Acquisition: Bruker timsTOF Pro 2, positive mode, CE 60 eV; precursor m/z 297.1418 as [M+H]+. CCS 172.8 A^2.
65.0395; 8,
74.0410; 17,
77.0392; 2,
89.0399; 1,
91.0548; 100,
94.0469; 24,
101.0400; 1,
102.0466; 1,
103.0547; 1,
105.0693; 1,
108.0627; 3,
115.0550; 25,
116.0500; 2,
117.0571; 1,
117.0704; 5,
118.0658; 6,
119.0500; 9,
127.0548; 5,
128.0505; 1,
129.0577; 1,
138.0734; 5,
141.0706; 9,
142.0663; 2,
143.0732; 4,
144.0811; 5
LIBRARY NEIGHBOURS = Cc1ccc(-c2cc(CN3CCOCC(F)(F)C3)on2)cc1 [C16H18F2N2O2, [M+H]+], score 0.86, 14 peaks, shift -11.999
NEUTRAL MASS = 296.1336
FORMULA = C15H18F2N2O2
PRECURSOR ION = C15H19F2N2O2+
FRAGMENTS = 94.0469 C3H6F2N+, 91.0548 C7H7+, 74.0410 C3H5FN+
GROUPS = alcohol, tertiary amine, benzene ring
SMILES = c1(-c2cc(CN(CCO)CC(F)F)on2)ccc(C)cc1
